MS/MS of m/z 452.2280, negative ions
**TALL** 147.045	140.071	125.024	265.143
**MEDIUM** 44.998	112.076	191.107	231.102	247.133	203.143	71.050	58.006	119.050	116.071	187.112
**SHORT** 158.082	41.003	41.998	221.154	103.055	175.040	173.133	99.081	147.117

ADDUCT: [M+HCOO]-
FORMULA: C22H33NO6
FRAGMENTS: 265.143 C15H21O4-; 231.102 C14H15O3-; 191.107 C12H15O2-; 147.045 C9H7O2-; 140.071 C7H10NO2-; 125.024 C6H5O3-; 112.076 C6H10NO-; 44.998 CHO2-
RDBE: 7
NP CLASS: Terpenoids / Sesquiterpenoids / Drimane sesquiterpenoids
SMILES: C1C=C2C(=O)OCC2(O)C2(C)C(OC(=O)C(NC(C)=O)C(C)C)CCC(C)(C)C12
NAME: Berkedrimane B
REPORTED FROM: Penicillium solitum
INSTRUMENT: Orbitrap ID-X
COLLISION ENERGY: NCE 60
